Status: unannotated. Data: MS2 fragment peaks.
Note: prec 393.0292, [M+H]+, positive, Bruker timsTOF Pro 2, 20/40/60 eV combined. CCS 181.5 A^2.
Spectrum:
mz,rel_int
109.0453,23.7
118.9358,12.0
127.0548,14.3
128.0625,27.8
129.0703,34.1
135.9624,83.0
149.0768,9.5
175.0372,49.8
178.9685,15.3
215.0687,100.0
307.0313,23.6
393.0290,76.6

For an [M+H]+ ion, the uncharged species has mass 393.0292 - 1.0073 = 392.0219 Da.
With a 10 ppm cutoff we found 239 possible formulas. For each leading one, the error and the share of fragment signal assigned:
C11H13F4N2O5PS +0.1 ppm, 100%
C17H14FN2O2PS2 +0.2 ppm, 100%
C12H13ClF4N2O4S -0.4 ppm, 100%
C8H12ClF3N8OS2 +0.8 ppm, 100%
C15H12ClF3N2O3S +2.5 ppm, 100%
Tie-break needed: C15H12ClF3N2O3S = C11H13F4N2O5PS on fragment coverage. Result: C15H12ClF3N2O3S (+2.5 ppm, RDBE 9).
Diagnostic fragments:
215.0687 C11H10F3O+, loss of C4H3ClN2O2S
175.0372 C8H6F3O+, loss of C7H7ClN2O2S
135.9624 C3H3ClNOS+, loss of C12H10F3NO2
129.0703 C10H9+, loss of C5H4ClF3N2O3S
128.0625 C10H8+, loss of C5H5ClF3N2O3S
118.9358 C3ClOS+, loss of C12H13F3N2O2
Fragment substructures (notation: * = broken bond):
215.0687 *C1CC(c2cccc(OC(F)(F)F)c2)C1
175.0372 *C(*)c1cccc(OC(F)(F)F)c1
135.9624 *c1snc(O)c1Cl
129.0703 *c1cccc(C2CC(*)C2)c1
The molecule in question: 4-chloro-3-hydroxy-N-[(1r,3r)-3-[3-(trifluoromethoxy)phenyl]cyclobutyl]-1,2-thiazole-5-carboxamide (C15H12ClF3N2O3S), SMILES Oc1nsc(C(=O)NC2CC(c3cccc(OC(F)(F)F)c3)C2)c1Cl.
